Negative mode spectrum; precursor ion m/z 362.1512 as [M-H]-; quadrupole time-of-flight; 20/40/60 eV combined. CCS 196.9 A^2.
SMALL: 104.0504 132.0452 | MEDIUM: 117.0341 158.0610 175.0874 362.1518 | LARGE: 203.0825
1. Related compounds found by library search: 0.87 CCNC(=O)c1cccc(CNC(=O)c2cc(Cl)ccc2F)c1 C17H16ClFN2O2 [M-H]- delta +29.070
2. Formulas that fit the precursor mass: C21H21N3O3 (+0.5 ppm), C10H26FN5O6S (-0.8 ppm), C19H23F2N3S (+1.1 ppm); 68 CHNOPSFCl formulas within 10 ppm
3. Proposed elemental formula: C21H21N3O3
4. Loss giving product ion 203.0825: C10H9NO
5. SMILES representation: CCNC(=O)c1cccc(CNC(=O)c2oc(-c3ccccc3)nc2C)c1
